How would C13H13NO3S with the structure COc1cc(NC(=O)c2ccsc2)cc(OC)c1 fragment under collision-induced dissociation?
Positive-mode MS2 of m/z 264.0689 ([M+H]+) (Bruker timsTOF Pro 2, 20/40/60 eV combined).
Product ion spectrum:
[264.069,38] [246.058,4] [180.066,8] [155.071,19] [154.087,5] [137.060,6] [122.037,3] [110.990,100] [85.011,2] [82.995,17]
Collision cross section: 158.6
